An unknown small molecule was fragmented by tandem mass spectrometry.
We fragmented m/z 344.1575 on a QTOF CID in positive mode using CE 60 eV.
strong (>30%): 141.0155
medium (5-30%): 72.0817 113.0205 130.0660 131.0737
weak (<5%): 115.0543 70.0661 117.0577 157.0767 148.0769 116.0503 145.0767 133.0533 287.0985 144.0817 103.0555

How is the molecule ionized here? [M+H]+. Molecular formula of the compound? C19H19F2N3O. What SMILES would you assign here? C(Cn1ccc2cc(NC(=O)c3c(F)cccc3F)ccc21)N(C)C. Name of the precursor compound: N-{1-[2-(dimethylamino)ethyl]-1H-indol-5-yl}-2,6-difluorobenzamide.
